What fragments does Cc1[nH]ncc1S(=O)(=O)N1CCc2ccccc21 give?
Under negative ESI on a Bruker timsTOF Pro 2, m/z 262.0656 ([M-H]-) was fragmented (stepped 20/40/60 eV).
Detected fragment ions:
strong (>30%): 80.0389 [C4H4N2-] 143.9999 [C4H4N2O2S-] 262.0658 [C12H12N3O2S-]
medium (5-30%): 96.0334
Ion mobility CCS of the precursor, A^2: 155.0
